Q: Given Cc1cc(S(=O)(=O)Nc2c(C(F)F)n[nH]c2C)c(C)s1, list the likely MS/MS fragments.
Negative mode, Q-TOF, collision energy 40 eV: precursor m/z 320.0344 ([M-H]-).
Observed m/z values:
n	MZ	Height	Annotation
1	216.0599	496
2	201.0369	253
3	182.0724	477
4	174.9901	237	C6H7O2S2-
5	148.0226	266
6	142.9993	462
7	111.0274	1000	C6H7S-
8	110.0195	847
